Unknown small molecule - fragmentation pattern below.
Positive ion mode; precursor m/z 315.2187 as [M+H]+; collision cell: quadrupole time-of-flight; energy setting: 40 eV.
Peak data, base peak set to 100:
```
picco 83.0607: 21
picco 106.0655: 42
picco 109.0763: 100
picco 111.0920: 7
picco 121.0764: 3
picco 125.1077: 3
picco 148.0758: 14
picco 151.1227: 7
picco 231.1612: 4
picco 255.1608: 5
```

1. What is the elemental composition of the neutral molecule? C18H26N4O
2. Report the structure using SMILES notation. CC(=O)Nc1ccc(CNC(C)c2cnn(C(C)C)c2C)cc1
